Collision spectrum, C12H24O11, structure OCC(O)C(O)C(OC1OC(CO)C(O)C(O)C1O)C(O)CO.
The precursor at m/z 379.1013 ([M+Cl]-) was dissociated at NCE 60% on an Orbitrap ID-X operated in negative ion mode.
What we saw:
Big peaks:
59.0134 [C2H3O2-] / 71.0134 [C3H3O2-]
Mid-size peaks:
85.0291 [C4H5O2-] / 89.0240 [C3H5O3-] / 101.0240 [C4H5O3-] / 113.0240 [C5H5O3-]
Small peaks:
95.0134 [C5H3O2-]
